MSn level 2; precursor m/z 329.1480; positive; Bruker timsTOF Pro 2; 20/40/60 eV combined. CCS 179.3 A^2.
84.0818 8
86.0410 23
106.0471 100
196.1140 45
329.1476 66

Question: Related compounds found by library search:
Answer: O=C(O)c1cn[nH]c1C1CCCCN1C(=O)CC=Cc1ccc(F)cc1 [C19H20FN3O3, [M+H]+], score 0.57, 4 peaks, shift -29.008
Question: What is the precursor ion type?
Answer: [M+H]+
Question: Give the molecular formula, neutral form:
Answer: C16H19F3N2O2
Question: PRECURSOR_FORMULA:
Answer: C16H20F3N2O2+
Question: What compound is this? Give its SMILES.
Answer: N1CC(F)(F)CC1C(=O)N1CCC(Oc2cccc(F)c2)CC1
